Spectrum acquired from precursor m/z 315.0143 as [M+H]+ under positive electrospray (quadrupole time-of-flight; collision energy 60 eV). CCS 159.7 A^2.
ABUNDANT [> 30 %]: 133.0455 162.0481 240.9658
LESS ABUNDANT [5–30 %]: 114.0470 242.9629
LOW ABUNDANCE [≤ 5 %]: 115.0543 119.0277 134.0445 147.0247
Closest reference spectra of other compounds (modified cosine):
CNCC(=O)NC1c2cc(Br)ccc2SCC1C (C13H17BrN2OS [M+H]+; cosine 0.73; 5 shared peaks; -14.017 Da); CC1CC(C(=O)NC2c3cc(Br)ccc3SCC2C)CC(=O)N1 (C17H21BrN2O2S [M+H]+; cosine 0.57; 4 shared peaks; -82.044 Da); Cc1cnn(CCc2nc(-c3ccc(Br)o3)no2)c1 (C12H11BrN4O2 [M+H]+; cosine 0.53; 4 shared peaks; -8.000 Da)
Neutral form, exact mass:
314.0066
Neutral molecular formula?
C12H12BrFN2O2
Name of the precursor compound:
4-bromo-6-fluoro-9,10-dimethyl-8-oxa-10,12-diazatricyclo[7.3.1.0,2,7]trideca-2,4,6-trien-11-one
Structure, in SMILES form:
CN1C(=O)NC2CC1(C)Oc1c(F)cc(Br)cc12
